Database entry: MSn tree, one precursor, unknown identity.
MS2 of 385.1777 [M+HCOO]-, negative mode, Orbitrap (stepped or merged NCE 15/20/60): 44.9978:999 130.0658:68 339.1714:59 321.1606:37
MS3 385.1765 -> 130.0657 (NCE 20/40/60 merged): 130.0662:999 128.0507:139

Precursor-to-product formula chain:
C21H25N2O5- -(C12H17NO5)-> C9H8N-
Neutral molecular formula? C20H24N2O3. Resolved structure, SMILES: CC(C)Oc1ccccc1CNC(=O)NC1c2ccccc2CC1O.
